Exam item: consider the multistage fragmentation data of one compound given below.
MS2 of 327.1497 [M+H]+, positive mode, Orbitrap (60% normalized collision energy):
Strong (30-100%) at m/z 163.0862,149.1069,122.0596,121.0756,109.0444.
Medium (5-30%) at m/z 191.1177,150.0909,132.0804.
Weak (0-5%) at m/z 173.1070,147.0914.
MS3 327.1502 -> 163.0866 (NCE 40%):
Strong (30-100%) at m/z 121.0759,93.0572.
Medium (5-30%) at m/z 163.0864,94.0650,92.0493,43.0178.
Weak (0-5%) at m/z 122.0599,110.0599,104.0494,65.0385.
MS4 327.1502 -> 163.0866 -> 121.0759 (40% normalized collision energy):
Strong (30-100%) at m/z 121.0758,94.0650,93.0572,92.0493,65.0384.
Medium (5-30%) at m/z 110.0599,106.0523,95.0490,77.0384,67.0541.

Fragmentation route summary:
C19H20FN2O2+ -(C10H9FO)-> C9H11N2O+ -(C2H2O)-> C7H9N2+
- Anyone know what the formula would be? C19H19FN2O2
- Candidate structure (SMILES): c1(CC(=O)N2CCCc3c(NC(C)=O)cccc32)cccc(F)c1
